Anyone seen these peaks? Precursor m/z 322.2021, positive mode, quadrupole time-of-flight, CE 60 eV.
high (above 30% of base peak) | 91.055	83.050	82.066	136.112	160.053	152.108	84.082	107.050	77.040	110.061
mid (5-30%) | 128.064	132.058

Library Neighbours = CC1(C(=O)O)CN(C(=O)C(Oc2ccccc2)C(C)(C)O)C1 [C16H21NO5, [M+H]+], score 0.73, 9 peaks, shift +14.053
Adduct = [M+H]+
Formula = C18H27NO4
Precursor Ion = C18H28NO4+
Fragments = 160.053 C10H8O2+; 136.112 C9H14N+; 91.055 C7H7+; 83.050 C5H7O+; 82.066 C5H8N+
Smiles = CCOCC1CCN(C(=O)C(Oc2ccccc2)C(C)(C)O)C1
Name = 1-[3-(ethoxymethyl)pyrrolidin-1-yl]-3-hydroxy-3-methyl-2-phenoxybutan-1-one
